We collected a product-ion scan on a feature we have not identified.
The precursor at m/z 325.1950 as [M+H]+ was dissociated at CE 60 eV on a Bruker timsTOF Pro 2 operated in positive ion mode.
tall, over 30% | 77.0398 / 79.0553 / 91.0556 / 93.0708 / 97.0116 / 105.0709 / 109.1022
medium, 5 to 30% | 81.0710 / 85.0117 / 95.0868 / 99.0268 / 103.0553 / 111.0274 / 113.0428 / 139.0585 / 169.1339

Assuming [M+H]+, subtracting the adduct gives 325.1950 - 1.0073 = 324.1877 Da for the neutral.
10 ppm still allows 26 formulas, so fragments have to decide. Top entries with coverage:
C15H22F2N6 +1.0 ppm, 74%
C17H28N2O2S +1.8 ppm, 100%
C10H25FN8OS +6.5 ppm, 77%
C19H26F2O2 -7.3 ppm, 94%
C17H25FN2O3 +8.6 ppm, 74%
The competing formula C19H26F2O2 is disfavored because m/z 169.1339, explained by C17H28N2O2S as C9H17N2O+, is not a subformula ion of it.
Fragment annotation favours C17H28N2O2S, with a +1.8 ppm error and RDBE of 5.
Main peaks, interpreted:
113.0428 C6H9S+, loss of C11H20N2O2
111.0274 C6H7S+, loss of C11H22N2O2
109.1022 C8H13+, loss of C9H16N2O2S
105.0709 C8H9+, loss of C9H20N2O2S
97.0116 C5H5S+, loss of C12H24N2O2
93.0708 C7H9+, loss of C10H20N2O2S
91.0556 C7H7+, loss of C10H22N2O2S
79.0553 C6H7+, loss of C11H22N2O2S
77.0398 C6H5+, loss of C11H24N2O2S
Observed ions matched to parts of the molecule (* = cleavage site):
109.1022 *CC1CC2CCC1C2
97.0116 *CC1(*)CCSC1
93.0708 *C1CC2CCC1C2
79.0553 *CC1CCC(*)C1
Assigned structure C1SCCC12CC(NC(=O)NCC1CC3CCC1C3)CCO2; molecular formula C17H28N2O2S.
Alternative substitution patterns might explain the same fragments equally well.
